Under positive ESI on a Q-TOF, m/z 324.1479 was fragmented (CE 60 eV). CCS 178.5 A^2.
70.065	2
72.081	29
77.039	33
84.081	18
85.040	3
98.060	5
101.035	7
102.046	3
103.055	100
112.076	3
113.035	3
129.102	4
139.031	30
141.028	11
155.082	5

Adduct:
[M+H]+
Possible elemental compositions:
C11H19F2N5O4 (+0.3 ppm), C16H22ClN3O2 (+1.8 ppm), C12H20F3N5S (+4.6 ppm), C17H17N5O2 (+7.4 ppm); 35 CHNOPSFCl formulas within 10 ppm
Formula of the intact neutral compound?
C16H22ClN3O2
Main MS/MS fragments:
139.031 C8H8Cl+, 103.055 C8H7+, 77.039 C6H5+
What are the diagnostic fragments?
77.039 = phenyl
Connectivity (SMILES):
CC(c1cccc(Cl)c1)N(C)C(=O)NCC(=O)N1CCCC1
Proposed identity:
1-[1-(3-chlorophenyl)ethyl]-1-methyl-3-[2-oxo-2-(pyrrolidin-1-yl)ethyl]urea
